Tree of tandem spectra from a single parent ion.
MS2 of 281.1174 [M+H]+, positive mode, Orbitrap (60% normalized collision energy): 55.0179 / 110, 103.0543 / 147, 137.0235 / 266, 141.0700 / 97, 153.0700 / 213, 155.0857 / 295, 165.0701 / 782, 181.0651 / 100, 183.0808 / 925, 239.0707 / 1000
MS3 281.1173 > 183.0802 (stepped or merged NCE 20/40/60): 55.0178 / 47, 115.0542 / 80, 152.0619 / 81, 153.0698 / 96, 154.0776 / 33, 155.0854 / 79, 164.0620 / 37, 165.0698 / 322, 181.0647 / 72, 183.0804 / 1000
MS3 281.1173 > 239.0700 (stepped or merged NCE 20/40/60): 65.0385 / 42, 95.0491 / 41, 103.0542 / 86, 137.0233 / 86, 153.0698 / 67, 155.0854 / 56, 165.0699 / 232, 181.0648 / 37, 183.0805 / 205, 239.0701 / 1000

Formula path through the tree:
C18H17O3+ -(C3H6)-> C15H11O3+
1. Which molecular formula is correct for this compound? C18H16O3
2. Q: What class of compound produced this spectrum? Isoflavonoids / Isoflav-2-enes
3. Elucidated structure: c1ccccc1-c1coc2cc(OC(C)C)ccc2c1=O
4. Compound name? ipriflavone
